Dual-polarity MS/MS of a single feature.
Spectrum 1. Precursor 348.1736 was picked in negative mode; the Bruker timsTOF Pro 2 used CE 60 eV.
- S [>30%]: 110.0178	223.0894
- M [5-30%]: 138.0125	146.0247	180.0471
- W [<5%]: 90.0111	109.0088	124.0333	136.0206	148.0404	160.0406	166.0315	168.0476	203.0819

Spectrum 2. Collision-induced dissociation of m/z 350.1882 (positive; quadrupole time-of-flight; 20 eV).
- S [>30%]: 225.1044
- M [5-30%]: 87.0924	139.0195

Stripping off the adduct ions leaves 349.1809 from 348.1736 as [M-H]-; 349.1809 from 350.1882 as [M+H]+.
Formula	C18H24FN3O3
Fragments	from the [M+H]+ precursor, 225.1044 C11H14FN2O2+; 139.0195 C7H4FO2+; 87.0924 C4H11N2+
Smiles	O=C(NC1CCCCC1)N1CCN(C(=O)c2ccc(O)cc2F)CC1
